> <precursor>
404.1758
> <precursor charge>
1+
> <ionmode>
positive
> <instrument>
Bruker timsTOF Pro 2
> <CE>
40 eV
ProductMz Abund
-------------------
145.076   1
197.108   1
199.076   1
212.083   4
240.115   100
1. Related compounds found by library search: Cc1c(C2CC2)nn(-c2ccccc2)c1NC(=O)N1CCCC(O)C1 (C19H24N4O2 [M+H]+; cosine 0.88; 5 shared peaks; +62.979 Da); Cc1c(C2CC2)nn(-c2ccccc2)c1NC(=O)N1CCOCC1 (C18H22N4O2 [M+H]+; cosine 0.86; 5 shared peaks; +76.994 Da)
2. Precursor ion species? [M+H]+
3. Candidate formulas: C19H25N5O3S (+1.8 ppm), C14H32Cl2N5O2P (+3.6 ppm), C16H26ClF4N3O2 (+8.8 ppm); 110 CHNOPSFCl formulas within 10 ppm
4. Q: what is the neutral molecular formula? C19H25N5O3S
5. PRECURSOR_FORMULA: C19H26N5O3S+
6. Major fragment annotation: 240.115 C14H14N3O+, 212.083 C12H10N3O+
7. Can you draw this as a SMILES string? Cc1c(C2CC2)nn(-c2ccccc2)c1NC(=O)N1CCC(S(N)(=O)=O)CC1
